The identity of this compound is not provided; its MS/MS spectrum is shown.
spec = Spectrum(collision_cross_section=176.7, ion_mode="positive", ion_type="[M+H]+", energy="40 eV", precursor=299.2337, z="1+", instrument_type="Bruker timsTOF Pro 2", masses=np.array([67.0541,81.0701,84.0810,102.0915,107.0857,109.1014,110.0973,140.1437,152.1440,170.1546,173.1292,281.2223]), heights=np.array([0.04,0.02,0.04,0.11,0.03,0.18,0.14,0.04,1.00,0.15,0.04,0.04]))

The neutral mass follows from [M+H]+ as 299.2337 - 1.0073 = 298.2264 Da.
Accurate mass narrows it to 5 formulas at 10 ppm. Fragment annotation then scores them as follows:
C16H30N2O3 +2.6 ppm, 100%
C14H27FN6 -5.7 ppm, 81%
C9H27FN8O2 +7.8 ppm, 8%
Fragment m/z 173.1292 (C8H17N2O2+) is derivable from C16H30N2O3 only; C14H27FN6 lacks the atoms for it.
Best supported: C16H30N2O3, mass error +2.6 ppm, RDBE 3.
Product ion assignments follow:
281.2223 C16H29N2O2+, loss of water (H2O)
173.1292 C8H17N2O2+, loss of C8H14O
170.1546 C10H20NO+, loss of C6H11NO2
152.1440 C10H18N+, loss of C6H13NO3
110.0973 C7H12N+, loss of C9H19NO3
109.1014 C8H13+, loss of C8H18N2O3
102.0915 C5H12NO+, loss of C11H19NO2
Hit: 2-{[(1-hydroxy-4-methylcyclohexyl)methyl](methyl)amino}-1-(4-hydroxypiperidin-1-yl)ethan-1-one, C16H30N2O3, CC1CCC(O)(CN(C)CC(=O)N2CCC(O)CC2)CC1
